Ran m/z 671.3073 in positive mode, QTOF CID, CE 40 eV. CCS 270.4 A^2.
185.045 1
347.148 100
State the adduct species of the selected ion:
[2M+Na]+
Which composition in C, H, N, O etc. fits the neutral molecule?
C18H20N4O2
Determine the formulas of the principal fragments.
347.148 C18H20N4NaO2+
Suggested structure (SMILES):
COc1ccccc1CC(C)(C)NC(=O)c1cn2cccnc2n1
